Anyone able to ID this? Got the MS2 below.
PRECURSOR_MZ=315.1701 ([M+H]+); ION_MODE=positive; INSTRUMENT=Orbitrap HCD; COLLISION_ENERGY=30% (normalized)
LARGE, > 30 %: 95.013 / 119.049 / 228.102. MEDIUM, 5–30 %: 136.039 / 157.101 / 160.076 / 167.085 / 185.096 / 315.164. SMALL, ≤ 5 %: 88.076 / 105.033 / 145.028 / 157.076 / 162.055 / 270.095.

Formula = C18H22N2O3
Groups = amide; tertiary amine; benzene ring; morpholine; furan
Smiles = Cc1ccc(C(CNC(=O)c2ccco2)N2CCOCC2)cc1
Name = N-(2-morpholino-2-(p-tolyl)ethyl)furan-2-carboxamide
